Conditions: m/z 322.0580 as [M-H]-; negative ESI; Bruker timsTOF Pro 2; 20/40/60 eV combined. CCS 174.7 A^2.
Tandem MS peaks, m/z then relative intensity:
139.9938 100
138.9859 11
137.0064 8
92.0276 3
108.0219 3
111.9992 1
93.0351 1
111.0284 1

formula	C15H17NO3S2
smiles	CCc1ccc(CNC(=O)CS(=O)c2ccc(O)cc2)s1
name	N-[(5-ethylthiophen-2-yl)methyl]-2-(4-hydroxybenzenesulfinyl)acetamide
